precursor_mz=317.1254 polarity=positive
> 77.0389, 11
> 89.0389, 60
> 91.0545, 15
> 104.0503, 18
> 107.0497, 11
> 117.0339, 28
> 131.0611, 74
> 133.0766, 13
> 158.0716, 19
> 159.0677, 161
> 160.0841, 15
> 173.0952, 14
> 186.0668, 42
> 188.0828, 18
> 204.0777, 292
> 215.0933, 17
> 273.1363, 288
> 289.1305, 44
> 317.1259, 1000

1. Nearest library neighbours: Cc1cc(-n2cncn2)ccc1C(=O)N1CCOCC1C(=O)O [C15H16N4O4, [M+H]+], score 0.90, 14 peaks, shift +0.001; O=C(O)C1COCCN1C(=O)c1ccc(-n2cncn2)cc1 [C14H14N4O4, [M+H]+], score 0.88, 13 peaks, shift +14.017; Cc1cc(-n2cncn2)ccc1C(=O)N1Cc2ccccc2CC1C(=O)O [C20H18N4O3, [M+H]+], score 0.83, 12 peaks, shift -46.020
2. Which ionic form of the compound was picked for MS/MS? [M+H]+
3. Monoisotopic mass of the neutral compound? 316.1172
4. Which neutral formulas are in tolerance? C15H16N4O4 (+3.1 ppm), C13H21FN4S2 (-3.3 ppm), C9H17N8O3P (+6.3 ppm), C10H25ClN4OS2 (+7.3 ppm), C14H19F2N2O2P (+9.2 ppm); 51 CHNOPSFCl formulas within 10 ppm
5. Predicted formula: C15H16N4O4
6. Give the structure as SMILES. Cc1cc(C(=O)N2CCOCC2C(=O)O)ccc1-n1cncn1
7. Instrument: Bruker timsTOF Pro 2
8. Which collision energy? 20/40/60 eV combined
9. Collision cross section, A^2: 185.1
